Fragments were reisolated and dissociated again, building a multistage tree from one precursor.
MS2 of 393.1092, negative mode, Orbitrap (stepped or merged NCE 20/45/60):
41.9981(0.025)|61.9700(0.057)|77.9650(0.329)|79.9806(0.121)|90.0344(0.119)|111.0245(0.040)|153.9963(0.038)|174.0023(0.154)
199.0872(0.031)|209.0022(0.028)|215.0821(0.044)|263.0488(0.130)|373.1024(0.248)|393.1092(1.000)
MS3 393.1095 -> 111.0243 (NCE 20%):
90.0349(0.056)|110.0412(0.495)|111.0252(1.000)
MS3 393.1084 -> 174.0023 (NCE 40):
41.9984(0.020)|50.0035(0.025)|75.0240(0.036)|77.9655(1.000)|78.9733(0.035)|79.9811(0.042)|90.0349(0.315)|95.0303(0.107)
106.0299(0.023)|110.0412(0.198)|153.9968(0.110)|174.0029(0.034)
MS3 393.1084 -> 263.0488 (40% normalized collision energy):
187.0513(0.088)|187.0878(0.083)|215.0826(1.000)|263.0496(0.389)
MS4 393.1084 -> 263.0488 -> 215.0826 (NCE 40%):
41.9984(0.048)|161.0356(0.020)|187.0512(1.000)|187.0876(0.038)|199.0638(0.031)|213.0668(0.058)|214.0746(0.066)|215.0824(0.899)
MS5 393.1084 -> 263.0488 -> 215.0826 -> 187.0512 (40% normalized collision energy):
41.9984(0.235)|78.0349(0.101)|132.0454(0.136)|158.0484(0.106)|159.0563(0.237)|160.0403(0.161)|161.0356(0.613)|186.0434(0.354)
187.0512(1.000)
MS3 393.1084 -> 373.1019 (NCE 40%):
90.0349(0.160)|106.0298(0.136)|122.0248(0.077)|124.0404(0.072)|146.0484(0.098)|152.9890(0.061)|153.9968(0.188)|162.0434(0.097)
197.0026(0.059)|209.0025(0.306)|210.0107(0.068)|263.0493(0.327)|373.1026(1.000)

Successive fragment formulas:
C19H19F2N2O3S- -(C7H8F2)-> C12H11N2O3S- -(OS)-> C12H11N2O2- -(C2H4)-> C10H7N2O2-
C19H19F2N2O3S- -(FH)-> C19H18FN2O3S-
{"adduct": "[M-H]-", "formula": "C19H20F2N2O3S", "smiles": "NS(=O)(=O)c1cc(C(=O)N2CCCCC2Cc2ccc(F)cc2)ccc1F"}
